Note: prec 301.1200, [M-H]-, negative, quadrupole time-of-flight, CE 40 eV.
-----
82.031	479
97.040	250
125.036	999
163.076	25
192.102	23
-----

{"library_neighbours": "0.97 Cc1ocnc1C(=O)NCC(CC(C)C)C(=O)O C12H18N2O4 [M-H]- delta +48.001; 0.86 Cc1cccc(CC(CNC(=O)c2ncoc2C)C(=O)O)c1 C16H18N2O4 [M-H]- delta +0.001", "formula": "C16H18N2O4", "fragments": "125.036 C5H5N2O2-, 97.040 C4H5N2O-, 82.031 C4H4NO-", "smiles": "C(=O)(NCC(Cc1ccccc1C)C(=O)O)c1ncoc1C"}
